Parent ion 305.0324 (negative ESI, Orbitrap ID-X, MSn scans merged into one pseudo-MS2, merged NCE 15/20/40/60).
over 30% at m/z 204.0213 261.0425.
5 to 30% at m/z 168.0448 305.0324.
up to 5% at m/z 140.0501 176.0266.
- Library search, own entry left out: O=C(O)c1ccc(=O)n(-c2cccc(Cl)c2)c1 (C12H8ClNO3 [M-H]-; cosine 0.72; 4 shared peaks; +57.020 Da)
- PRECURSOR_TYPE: [M-H]-
- Monoisotopic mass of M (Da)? 306.0407
- Formulas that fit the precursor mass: C9H12Cl2N6O2 (-0.7 ppm), C11H15Cl2F3O2 (-1.4 ppm), C11H13F2N2O2PS (-2.2 ppm), C14H11ClN2O4 (-3.5 ppm); 38 CHNOPSFCl formulas within 5 ppm
- Which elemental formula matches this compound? C14H11ClN2O4
- Main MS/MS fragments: 261.0425 C13H10ClN2O2-; 204.0213 C11H7ClNO-; 168.0448 C11H6NO-
- Chemotaxonomic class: Organic acids and derivatives > Carboxylic acids and derivatives > Amino acids, peptides, and analogues
- What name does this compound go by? Vadadustat
- Structure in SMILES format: O=C(O)CNC(=O)c1ncc(-c2cccc(Cl)c2)cc1O
